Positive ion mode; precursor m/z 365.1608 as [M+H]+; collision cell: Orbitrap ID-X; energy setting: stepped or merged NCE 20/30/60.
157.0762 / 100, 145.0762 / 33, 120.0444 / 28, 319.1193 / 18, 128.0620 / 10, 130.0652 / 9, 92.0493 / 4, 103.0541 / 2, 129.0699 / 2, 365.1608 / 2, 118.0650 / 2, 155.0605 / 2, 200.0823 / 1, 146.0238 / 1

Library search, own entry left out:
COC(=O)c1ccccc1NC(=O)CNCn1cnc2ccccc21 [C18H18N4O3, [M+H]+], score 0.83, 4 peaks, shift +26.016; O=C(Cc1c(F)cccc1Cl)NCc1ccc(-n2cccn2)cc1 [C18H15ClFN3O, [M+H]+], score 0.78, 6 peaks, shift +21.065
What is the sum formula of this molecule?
C20H20N4O3
Can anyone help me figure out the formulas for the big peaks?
157.0762 C10H9N2+, 145.0762 C9H9N2+, 120.0444 C7H6NO+
Assigned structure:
CCOC(=O)c1ccc(NC(=O)NCc2ccc(-n3cccn3)cc2)cc1
